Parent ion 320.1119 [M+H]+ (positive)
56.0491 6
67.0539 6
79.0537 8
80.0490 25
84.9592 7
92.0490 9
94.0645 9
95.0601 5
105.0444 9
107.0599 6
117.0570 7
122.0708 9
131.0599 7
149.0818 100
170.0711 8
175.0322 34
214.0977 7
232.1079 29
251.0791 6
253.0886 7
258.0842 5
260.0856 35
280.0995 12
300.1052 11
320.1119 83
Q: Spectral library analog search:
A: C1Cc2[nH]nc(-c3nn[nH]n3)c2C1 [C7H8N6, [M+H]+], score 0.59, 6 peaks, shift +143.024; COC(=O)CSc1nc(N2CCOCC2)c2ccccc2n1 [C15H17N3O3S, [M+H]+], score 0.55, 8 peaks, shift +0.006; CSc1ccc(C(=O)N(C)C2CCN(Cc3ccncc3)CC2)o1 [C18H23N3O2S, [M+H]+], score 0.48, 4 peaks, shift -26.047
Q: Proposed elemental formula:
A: C15H12F3N5
Q: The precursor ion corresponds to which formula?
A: C15H13F3N5+
Q: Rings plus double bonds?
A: 11
Q: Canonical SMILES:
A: FC(F)(F)c1cccc(Nc2c3c(nc4ncnn24)CCC3)c1
Q: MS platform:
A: Orbitrap ID-X
Q: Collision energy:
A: NCE 60
